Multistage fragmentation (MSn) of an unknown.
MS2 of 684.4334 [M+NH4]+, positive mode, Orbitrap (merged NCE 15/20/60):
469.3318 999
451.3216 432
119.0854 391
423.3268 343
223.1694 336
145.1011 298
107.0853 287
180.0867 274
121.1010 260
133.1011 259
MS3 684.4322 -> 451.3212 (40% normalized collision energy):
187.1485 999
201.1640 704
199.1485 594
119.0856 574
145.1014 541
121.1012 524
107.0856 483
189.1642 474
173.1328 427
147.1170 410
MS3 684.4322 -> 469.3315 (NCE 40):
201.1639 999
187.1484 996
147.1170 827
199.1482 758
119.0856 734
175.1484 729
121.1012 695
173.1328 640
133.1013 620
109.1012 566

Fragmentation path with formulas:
C36H62NO11+ -(C6H19NO8)-> C30H43O3+
C36H62NO11+ -(C6H17NO7)-> C30H45O4+
{"formula": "C36H58O11", "class": "Lipids and lipid-like molecules > Prenol lipids > Triterpenoids", "smiles": "CC1(C)CCC2(C(=O)OC3OC(CO)C(O)C(O)C3O)CCC3(C)C(=CCC4C5(C)CC(O)C(O)C(C)(C)C5C(O)CC43C)C2C1O"}
